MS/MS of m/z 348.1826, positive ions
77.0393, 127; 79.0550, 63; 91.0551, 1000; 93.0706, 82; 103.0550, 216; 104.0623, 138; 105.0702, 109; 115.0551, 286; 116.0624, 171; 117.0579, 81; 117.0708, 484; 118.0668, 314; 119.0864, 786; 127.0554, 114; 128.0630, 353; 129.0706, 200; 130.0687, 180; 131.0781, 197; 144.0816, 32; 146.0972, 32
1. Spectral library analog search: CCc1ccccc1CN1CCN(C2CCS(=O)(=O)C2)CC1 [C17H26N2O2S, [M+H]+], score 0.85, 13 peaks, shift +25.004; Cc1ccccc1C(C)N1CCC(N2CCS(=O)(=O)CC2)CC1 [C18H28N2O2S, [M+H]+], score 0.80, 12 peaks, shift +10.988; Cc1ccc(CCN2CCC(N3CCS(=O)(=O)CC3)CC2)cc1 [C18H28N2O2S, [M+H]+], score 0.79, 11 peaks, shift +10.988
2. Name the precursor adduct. [M+H]+
3. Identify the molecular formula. C20H21N5O
4. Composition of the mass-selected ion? C20H22N5O+
5. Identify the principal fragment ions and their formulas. 128.0630 C10H8+, 119.0864 C9H11+, 117.0708 C9H9+, 115.0551 C9H7+, 91.0551 C7H7+
6. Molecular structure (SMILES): c1cc(C)ccc1-c1nnn(CC(=O)NC2CC2c2ccccc2C)n1
7. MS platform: Bruker timsTOF Pro 2
8. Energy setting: 60 eV
9. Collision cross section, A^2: 196.3
